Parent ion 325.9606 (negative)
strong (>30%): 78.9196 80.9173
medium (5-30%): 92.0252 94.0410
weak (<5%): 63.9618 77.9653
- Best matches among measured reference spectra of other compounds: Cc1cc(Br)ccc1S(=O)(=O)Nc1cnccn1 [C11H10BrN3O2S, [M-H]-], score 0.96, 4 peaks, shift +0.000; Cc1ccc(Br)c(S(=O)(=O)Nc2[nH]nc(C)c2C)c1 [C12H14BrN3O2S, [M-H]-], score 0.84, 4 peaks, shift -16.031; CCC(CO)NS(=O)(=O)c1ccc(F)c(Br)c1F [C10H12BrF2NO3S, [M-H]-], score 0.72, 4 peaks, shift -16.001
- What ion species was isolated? [M-H]-
- Suggest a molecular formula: C11H10BrN3O2S
- Key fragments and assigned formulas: 94.0410 C4H4N3-; 92.0252 C4H2N3-; 78.9196 Br-
- What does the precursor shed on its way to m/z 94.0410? C7H5BrO2S
- Ring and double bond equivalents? 8
- Which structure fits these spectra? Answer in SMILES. Cc1c(Br)cccc1S(=O)(=O)Nc1cnccn1
- Instrument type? Bruker timsTOF Pro 2
- CE: 60 eV
- CCS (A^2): 158.2
